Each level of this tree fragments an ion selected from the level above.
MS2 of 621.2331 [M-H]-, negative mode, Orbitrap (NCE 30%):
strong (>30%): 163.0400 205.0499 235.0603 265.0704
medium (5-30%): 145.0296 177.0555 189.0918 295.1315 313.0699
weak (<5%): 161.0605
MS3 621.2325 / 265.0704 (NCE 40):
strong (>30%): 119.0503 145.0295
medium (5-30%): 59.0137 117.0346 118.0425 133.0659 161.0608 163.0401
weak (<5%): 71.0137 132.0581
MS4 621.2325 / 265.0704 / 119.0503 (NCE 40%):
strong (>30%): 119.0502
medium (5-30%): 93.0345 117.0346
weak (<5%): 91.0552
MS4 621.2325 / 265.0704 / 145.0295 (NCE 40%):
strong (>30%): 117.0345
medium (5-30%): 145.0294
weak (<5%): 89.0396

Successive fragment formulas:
C34H37O11-, minus C21H24O5 gives C13H13O6-, minus C5H6O5 gives C8H7O-
C34H37O11-, minus C21H24O5 gives C13H13O6-, minus C4H8O4 gives C9H5O2-
1. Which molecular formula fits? C34H38O11
2. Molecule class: Linear diarylheptanoids
3. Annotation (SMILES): O=C(CCc1ccc(O)cc1)CC(CCc1ccc(O)cc1)OC1OC(COC(=O)C=Cc2ccc(O)cc2)C(O)C(O)C1O
